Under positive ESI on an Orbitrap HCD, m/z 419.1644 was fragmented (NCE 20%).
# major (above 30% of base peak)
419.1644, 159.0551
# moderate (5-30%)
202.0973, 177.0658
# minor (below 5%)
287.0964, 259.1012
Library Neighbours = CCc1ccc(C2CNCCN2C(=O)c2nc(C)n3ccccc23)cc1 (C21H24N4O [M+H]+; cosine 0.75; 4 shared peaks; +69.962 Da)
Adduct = [M+H]+
Neutral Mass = 418.1576
Candidate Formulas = C22H22N6OS (-1.1 ppm), C23H28Cl2N2O (-1.8 ppm), C17H26N2O10 (-3.9 ppm); 85 CHNOPSFCl formulas within 5 ppm
Formula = C22H22N6OS
Fragments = 202.0973 C11H12N3O+, 159.0551 C9H7N2O+
Groups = amide, benzene ring, pyridine, piperazine, pyrazole, thiazole
Smiles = Cc1csc(-c2ccc(N3CCN(C(=O)c4nn(C)c5ccccc45)CC3)nc2)n1
Name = 1-METHYL-3-{4-[5-(4-METHYL-1,3-THIAZOL-2-YL)PYRIDIN-2-YL]PIPERAZINE-1-CARBONYL}-1H-INDAZOLE
